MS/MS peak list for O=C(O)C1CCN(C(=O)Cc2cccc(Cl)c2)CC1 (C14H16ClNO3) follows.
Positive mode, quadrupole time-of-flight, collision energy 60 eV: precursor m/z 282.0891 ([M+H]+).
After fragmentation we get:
strong (>30%): 125.0155 [C7H6Cl+]
medium (5-30%): 89.0386 [C7H5+] 84.0808 [C5H10N+] 99.0001 94.0653 [C6H8N+] 112.0763 [C6H10NO+]
weak (<5%): 67.0540 [C5H7+]
CCS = 164.0
